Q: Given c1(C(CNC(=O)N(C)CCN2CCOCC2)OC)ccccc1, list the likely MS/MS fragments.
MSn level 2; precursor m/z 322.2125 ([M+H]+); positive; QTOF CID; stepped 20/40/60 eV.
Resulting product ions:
70.066[3](C4H8N+) 77.039[2](C6H5+) 91.055[3](C7H7+) 101.039[3](C8H5+) 103.055[6](C8H7+) 114.092[54](C6H12NO+) 118.066[2](C8H8N+) 128.050[44](C9H6N+) 145.134[70](C7H17N2O+) 146.061[7](C9H8NO+) 171.114[6](C8H15N2O2+) 203.118[100](C12H15N2O+) 235.145[36](C13H19N2O2+) 290.187[4](C16H24N3O2+) 322.213[30](C17H28N3O3+)
